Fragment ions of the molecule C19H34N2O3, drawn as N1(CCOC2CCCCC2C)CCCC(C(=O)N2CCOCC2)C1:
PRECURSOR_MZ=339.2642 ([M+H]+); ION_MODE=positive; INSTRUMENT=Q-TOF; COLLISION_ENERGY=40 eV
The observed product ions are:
88.0758(8%) 97.1015(19%) 100.0760(9%) 110.0968(30%) 112.1122(4%) 128.1074(77%) 138.0917(12%) 156.1024(91%) 224.2009(15%) 225.1598(56%) 243.1707(100%) 339.2637(29%)
